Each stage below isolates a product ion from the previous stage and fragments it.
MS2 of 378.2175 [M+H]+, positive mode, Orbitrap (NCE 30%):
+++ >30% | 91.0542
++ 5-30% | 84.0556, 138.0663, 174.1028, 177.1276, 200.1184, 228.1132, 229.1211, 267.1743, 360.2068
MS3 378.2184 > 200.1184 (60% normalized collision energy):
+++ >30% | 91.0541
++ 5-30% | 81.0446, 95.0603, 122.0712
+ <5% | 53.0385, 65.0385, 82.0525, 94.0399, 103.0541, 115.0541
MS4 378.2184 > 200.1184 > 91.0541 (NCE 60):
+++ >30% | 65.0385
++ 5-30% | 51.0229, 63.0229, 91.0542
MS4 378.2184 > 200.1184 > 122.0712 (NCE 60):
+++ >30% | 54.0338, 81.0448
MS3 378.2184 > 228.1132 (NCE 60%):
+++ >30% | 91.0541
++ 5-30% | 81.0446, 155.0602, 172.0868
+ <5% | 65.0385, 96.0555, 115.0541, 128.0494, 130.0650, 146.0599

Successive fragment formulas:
C23H28N3O2+ -(C11H14O2)-> C12H14N3+ -(C5H7N3)-> C7H7+
C23H28N3O2+ -(C11H14O2)-> C12H14N3+ -(C6H6)-> C6H8N3+
C23H28N3O2+ -(C10H14O)-> C13H14N3O+
1. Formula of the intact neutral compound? C23H27N3O2
2. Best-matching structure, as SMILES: Cc1ccc(C(C)C)c(OC(C)C(=O)Nc2ccnn2Cc2ccccc2)c1
